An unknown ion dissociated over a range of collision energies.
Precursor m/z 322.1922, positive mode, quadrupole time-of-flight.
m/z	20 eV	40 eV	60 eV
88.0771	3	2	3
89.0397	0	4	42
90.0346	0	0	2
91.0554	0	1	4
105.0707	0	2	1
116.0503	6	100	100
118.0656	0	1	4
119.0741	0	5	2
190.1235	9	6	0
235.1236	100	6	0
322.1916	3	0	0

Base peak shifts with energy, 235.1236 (C16H15N2+) first, then 116.0503 (C8H6N+) at the top of the ramp.
ADDUCT: [M+H]+
FRAGMENTS: 235.1236 C16H15N2+, 116.0503 C8H6N+, 89.0397 C7H5+
FORMULA: C20H23N3O
NAME: 4-({[2-(morpholin-4-yl)-2-phenylethyl]amino}methyl)benzonitrile
SMILES: N#Cc1ccc(CNCC(c2ccccc2)N2CCOCC2)cc1
